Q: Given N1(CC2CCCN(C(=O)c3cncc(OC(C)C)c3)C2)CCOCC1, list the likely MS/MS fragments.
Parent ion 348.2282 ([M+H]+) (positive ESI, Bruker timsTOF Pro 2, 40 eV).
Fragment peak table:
**small peaks, up to 5%** 98.097 124.040 136.076 163.051 166.087 205.098
**mid-size peaks, 5 to 30%** 94.029 100.076 261.161 306.182 348.230
**big peaks, over 30%** 122.024 164.071 219.114
